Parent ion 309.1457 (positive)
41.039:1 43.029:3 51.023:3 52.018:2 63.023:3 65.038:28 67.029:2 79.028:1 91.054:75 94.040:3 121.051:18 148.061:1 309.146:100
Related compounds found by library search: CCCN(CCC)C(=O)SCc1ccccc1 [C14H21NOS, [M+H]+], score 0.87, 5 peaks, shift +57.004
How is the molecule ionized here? [M+H]+
Which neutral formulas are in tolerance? C16H16N6O (-0.4 ppm), C16H24N2S2 (+1.1 ppm), C14H25ClO5 (-2.0 ppm), C13H22F2N2O2S (+4.6 ppm); 19 CHNOPSFCl formulas within 5 ppm
What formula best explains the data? C16H16N6O
Structure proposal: O=C1CN(c2ccc3nncn3n2)CCN1Cc1ccccc1
Instrument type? Orbitrap ID-X, MSn scans merged into one pseudo-MS2
CE: merged NCE 20/40/60
